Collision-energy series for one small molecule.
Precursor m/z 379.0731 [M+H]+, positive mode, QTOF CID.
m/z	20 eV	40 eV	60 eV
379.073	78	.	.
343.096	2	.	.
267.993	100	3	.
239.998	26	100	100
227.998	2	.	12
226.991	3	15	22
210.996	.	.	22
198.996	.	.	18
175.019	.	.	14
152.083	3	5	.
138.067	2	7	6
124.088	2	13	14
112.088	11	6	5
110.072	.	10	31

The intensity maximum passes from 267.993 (C12H8Cl2NO2+) at low energy to 239.998 (C11H8Cl2NO+) at high energy.
Q: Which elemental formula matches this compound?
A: C17H16Cl2N4O2
Q: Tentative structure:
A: c1(C)cc(NC(=O)COc2c(Cl)cc(Cl)c3ccc(C)nc23)n(C)n1
